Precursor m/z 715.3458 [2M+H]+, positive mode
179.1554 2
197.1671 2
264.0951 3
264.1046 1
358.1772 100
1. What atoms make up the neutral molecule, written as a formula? C19H23N3O4
2. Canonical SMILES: CC(=O)N1CCN(C(=O)c2ccc3oc(=O)[nH]c3c2)CC12CCCCC2
3. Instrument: Bruker timsTOF Pro 2
4. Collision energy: 20 eV
5. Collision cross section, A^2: 264.0
